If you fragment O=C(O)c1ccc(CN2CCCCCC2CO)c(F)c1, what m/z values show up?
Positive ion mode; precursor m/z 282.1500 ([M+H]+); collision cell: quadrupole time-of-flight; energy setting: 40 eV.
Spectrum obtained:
77.0387   2
98.0969   8
112.1125   4
125.0404   60
128.1078   5
130.1231   3
153.0353   100
CCS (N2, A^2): 163.9
